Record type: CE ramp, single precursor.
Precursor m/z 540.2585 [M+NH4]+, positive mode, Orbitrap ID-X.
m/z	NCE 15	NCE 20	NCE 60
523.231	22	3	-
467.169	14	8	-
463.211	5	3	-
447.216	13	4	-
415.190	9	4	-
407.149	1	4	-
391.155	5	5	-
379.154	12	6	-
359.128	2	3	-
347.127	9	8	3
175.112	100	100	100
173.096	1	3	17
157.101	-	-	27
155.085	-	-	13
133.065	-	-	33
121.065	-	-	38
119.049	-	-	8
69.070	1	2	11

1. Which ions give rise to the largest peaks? 523.231 C30H35O8+; 467.169 C26H27O8+; 447.216 C28H31O5+; 379.154 C23H23O5+; 175.112 C12H15O+; 173.096 C12H13O+; 157.101 C12H13+; 155.085 C12H11+
2. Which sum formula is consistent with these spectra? C30H34O8
3. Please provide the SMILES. COC(=O)C1(Cc2ccc(O)c(CC=C(C)C)c2)OC(=O)C(OC)=C1c1cc(O)c(O)c(CC=C(C)C)c1
